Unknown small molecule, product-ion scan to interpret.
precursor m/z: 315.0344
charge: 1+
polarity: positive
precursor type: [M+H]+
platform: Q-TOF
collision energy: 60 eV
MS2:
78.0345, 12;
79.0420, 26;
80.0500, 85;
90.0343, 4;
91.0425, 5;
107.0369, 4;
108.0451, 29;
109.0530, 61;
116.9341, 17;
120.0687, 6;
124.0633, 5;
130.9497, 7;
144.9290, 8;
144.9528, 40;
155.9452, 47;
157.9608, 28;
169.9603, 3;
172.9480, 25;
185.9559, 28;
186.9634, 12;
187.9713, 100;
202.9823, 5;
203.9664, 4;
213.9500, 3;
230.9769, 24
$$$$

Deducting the [M+H]+ adduct from the precursor gives 315.0344 - 1.0073 = 314.0271 Da.
Allowing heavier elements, C12H15BrN2O3 fits at +1.7 ppm (RDBE 6).
So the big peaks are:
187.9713 C6H7BrNO+, loss of C6H9NO2
185.9559 C6H5BrNO+, loss of C6H11NO2
157.9608 C5H5BrN+, loss of C7H11NO3
155.9452 C5H3BrN+, loss of C7H13NO3
144.9528 C4H4BrN+, loss of C8H12NO3
109.0530 C6H7NO+, loss of C6H9BrNO2
108.0451 C6H6NO+, loss of C6H10BrNO2
80.0500 C5H6N+, loss of C7H10BrNO3
79.0420 C5H5N+, loss of C7H11BrNO3
Candidate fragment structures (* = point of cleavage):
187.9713 *c1cc(=O)n(C)cc1Br
185.9559 *c1cc(=O)n(C)cc1Br
109.0530 *c1cc(=O)n(C)cc1*
108.0451 *c1cc(=O)n(C)cc1*
The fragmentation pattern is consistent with Cn1cc(Br)c(C(=O)NC2CCCOC2)cc1=O, formula C12H15BrN2O3.
